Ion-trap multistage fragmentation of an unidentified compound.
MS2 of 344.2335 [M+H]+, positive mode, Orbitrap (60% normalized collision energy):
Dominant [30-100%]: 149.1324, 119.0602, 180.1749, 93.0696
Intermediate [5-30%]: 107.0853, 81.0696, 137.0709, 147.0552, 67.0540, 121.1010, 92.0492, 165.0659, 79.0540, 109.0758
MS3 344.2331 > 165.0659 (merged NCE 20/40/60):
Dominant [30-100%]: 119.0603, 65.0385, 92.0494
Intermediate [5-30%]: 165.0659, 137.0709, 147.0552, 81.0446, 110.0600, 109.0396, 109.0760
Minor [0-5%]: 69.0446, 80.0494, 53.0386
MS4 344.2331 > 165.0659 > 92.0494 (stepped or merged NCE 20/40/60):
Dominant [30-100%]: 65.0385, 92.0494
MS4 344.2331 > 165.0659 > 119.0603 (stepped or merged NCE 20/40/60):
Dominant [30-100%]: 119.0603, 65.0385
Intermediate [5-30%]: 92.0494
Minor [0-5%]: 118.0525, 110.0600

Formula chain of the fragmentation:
C20H30N3O2+ -(C12H21N)-> C8H9N2O2+ -(C2H3NO2)-> C6H6N+
C20H30N3O2+ -(C12H21N)-> C8H9N2O2+ -(CH2O2)-> C7H7N2+
Top-ranked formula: C20H29N3O2
Proposed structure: CN(CC12CC3CC(CC(C3)C1)C2)C(=O)c1cn[nH]c1C1CCOC1
